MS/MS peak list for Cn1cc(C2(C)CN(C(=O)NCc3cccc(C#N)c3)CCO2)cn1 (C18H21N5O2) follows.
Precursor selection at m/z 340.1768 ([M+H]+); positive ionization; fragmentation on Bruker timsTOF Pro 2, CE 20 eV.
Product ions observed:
**big peaks [30-100%]** 182.129 [C9H16N3O+] 340.178 [C18H22N5O2+]
**mid-size peaks [5-30%]** 208.109 [C10H14N3O2+] 258.124 [C14H16N3O2+] 100.077 [C5H10NO+]
**small peaks [0-5%]** 83.061 [C4H7N2+] 139.087 [C7H11N2O+] 190.098 [C10H12N3O+]
CCS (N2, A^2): 175.1
